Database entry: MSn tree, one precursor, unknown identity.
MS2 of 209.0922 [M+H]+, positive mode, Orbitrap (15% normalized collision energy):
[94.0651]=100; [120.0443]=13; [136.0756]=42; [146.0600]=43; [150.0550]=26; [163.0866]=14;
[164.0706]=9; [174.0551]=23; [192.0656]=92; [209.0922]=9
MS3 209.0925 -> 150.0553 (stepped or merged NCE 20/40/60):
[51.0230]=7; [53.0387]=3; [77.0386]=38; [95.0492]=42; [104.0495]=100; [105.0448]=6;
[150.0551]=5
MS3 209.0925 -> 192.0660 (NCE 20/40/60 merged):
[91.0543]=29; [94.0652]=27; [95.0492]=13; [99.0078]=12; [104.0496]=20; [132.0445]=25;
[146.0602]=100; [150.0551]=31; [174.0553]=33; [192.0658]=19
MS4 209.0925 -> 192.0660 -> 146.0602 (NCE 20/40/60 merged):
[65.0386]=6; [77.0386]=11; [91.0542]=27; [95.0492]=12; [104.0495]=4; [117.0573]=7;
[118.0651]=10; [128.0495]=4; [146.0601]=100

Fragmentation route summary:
C10H13N2O3+ -(C2H5NO)-> C8H8NO2+
C10H13N2O3+ -(H3N)-> C10H10NO3+ -(CH2O2)-> C9H8NO+
1. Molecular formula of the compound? C10H12N2O3
2. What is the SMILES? Nc1ccccc1C(=O)CC(N)C(=O)O
3. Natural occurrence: Homo sapiens
